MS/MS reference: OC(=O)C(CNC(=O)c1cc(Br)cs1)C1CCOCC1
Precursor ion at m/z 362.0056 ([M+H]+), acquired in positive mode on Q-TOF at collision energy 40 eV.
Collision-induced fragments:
Dominant: 95.050 [C6H7O+]. Intermediate: 67.054 [C5H7+]; 83.049 [C5H7O+]; 93.070 [C7H9+]; 97.065 [C6H9O+]; 139.076 [C8H11O2+]; 188.901 [C5H2BrOS+]. Minor: 81.070 [C6H9+]; 91.054 [C7H7+]; 95.086 [C7H11+]; 111.081 [C7H11O+].
